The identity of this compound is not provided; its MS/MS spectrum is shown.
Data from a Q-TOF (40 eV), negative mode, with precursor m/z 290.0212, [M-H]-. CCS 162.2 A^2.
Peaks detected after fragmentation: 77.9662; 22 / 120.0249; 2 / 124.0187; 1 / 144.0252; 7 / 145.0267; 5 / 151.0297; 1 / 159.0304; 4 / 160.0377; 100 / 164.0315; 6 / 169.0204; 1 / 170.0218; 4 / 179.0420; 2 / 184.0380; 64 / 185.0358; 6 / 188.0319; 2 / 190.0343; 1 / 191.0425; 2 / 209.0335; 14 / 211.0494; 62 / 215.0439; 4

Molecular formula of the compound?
C10H8F3N3O2S
Identify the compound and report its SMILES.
NS(=O)(=O)c1cnn(-c2cccc(C(F)(F)F)c2)c1
Exam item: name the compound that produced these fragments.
1-[3-(trifluoromethyl)phenyl]-1H-pyrazole-4-sulfonamide
